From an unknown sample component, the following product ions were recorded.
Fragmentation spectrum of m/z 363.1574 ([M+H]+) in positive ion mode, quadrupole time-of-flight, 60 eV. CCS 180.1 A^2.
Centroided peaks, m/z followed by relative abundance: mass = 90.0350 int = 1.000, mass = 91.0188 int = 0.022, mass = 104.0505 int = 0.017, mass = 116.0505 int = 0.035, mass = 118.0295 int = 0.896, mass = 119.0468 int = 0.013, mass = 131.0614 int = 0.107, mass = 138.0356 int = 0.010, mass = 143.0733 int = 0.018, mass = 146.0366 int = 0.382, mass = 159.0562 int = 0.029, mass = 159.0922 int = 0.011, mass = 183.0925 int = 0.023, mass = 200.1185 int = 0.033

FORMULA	C19H18N6O2
SMILES	N#CCc1ccc(NC(=O)CCCNC(=O)c2ccc3[nH]nnc3c2)cc1
